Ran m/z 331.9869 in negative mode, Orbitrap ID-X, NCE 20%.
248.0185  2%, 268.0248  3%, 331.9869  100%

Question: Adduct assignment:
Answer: [M-H]-
Question: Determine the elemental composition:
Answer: C12H9F2NO4S2
Question: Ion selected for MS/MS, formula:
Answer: C12H8F2NO4S2-
Question: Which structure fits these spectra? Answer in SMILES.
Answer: COC(=O)c1sccc1S(=O)(=O)Nc1cc(F)ccc1F
Question: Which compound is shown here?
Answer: methyl 3-[(2,5-difluorophenyl)sulfamoyl]thiophene-2-carboxylate
